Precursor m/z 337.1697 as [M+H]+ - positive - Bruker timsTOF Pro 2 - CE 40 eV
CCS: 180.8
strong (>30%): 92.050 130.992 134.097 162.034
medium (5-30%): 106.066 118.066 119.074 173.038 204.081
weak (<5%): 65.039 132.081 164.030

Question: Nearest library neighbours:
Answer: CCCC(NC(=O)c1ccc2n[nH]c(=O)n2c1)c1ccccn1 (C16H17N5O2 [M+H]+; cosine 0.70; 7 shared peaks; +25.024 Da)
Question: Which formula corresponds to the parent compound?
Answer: C16H24N4O2S
Question: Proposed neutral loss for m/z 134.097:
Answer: C7H13N3O2S
Question: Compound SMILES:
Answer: CC(C)C(c1cccnc1)N(C)S(=O)(=O)c1cn(C(C)C)cn1
